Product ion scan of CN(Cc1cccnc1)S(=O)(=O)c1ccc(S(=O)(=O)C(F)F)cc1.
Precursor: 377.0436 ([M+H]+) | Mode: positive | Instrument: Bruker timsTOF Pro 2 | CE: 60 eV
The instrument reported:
LARGE (>30%): 121.076 [C7H9N2+] / 107.061 [C6H7N2+] / 93.058 [C6H7N+] / 79.042 [C5H5N+]. MEDIUM (5-30%): 262.076 / 122.084 [C7H10N2+] / 94.065 [C6H8N+] / 92.050 [C6H6N+]. SMALL (<5%): 119.061.
CCS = 183.8
